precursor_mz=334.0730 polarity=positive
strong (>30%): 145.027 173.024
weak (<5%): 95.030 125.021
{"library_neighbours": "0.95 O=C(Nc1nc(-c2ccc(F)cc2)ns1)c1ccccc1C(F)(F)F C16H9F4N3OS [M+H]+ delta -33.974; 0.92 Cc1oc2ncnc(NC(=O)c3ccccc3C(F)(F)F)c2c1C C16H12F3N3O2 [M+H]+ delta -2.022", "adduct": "[M+H]+", "formula": "C14H14F3NO3S", "fragments": "145.027 C7H4F3+", "groups": "ester, amide, methoxy, thioether, benzene ring, trifluoromethyl", "smiles": "COC(=O)C1(NC(=O)c2ccc(C(F)(F)F)cc2)CCSC1", "name": "methyl 3-[4-(trifluoromethyl)benzamido]thiolane-3-carboxylate", "instrument": "Bruker timsTOF Pro 2", "collision_energy": "60 eV", "ccs": "170.3"}
